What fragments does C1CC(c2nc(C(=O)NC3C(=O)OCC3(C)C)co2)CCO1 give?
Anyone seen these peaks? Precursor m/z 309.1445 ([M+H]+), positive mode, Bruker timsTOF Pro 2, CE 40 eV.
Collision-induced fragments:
strong (>30%): 180.066 [C9H10NO3+]
medium (5-30%): 94.066 [C6H8N+] 96.082 [C6H10N+] 106.066 [C7H8N+] 122.061 [C7H8NO+] 124.076 [C7H10NO+] 134.061 [C8H8NO+] 150.056 [C8H8NO2+] 152.071 [C8H10NO2+] 162.056 [C9H8NO2+] 198.076 233.129 [C13H17N2O2+] 251.140 [C13H19N2O3+]
weak (<5%): 113.060 [C6H9O2+] 151.063 [C8H9NO2+] 179.082 [C9H11N2O2+]
Collision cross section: 173.9
